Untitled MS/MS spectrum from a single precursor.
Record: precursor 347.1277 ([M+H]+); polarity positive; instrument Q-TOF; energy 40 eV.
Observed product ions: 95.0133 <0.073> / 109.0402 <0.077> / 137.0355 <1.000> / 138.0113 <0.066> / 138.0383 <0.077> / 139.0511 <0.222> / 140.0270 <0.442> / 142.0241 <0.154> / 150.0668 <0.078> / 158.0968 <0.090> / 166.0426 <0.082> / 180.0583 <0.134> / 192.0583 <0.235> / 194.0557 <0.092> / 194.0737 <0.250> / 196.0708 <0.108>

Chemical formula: C17H19ClN4O2
Connectivity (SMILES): Cn1nc(C(=O)NCC2CCN(c3ccc(Cl)cc3)C2)ccc1=O
